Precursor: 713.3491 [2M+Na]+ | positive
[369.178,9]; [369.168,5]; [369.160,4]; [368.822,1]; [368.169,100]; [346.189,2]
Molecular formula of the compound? C17H23N5O3. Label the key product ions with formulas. 368.169 C17H23N5NaO3+. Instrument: Bruker timsTOF Pro 2. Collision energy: 40 eV. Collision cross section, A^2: 269.8.
